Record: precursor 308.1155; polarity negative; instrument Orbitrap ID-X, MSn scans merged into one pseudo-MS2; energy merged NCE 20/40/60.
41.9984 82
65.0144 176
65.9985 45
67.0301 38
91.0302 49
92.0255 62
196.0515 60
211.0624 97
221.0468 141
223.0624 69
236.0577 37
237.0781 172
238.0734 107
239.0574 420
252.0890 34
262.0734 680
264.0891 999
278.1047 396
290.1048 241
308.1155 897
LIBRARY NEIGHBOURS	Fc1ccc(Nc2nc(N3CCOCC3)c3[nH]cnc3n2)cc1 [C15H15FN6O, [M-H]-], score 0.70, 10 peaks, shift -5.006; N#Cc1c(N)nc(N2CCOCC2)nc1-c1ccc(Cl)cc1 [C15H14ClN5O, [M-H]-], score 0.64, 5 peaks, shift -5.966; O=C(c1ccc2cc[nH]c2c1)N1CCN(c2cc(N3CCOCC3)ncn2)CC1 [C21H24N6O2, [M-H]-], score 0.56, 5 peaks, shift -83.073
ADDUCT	[M-H]-
CANDIDATE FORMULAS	C9H20F4N3O2P (-0.5 ppm), C16H15N5O2 (+0.7 ppm), C13H24FNO2S2 (-1.5 ppm), C13H19ClF3N3 (+2.6 ppm), C11H15F4N5O (+4.9 ppm); 16 CHNOPSFCl formulas within 5 ppm
FORMULA	C16H15N5O2
SMILES	O=c1nc(-c2ccccc2)[nH]c2nc(N3CCOCC3)ncc12
